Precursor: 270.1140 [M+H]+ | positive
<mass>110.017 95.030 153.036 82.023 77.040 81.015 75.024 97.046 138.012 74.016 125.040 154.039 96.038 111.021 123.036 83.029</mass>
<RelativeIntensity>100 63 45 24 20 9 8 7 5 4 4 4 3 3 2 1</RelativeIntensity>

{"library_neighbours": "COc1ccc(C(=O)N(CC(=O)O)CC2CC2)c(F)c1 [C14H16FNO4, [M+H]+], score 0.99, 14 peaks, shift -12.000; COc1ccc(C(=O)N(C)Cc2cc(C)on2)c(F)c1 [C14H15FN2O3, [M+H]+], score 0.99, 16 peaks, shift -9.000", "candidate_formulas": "C13H16FNO4 (+1.4 ppm), C10H21Cl2N3O (+2.1 ppm), C11H18F3NOS (+2.2 ppm), C11H21F2NS2 (-6.0 ppm); 19 CHNOPSFCl formulas within 10 ppm", "formula": "C13H16FNO4", "precursor_ion": "C13H17FNO4+", "fragments": "153.036 C8H6FO2+, 138.012 C7H3FO2+, 125.040 C7H6FO+, 110.017 C6H3FO+, 97.046 C6H6F+, 95.030 C6H4F+, 82.023 C5H3F+, 81.015 C5H2F+", "groups": "carboxylic acid, amide, methoxy, benzene ring, aryl fluoride", "smiles": "COc1ccc(C(=O)NC(C(=O)O)C(C)C)c(F)c1", "instrument": "Bruker timsTOF Pro 2", "collision_energy": "60 eV", "ccs": "156.3"}
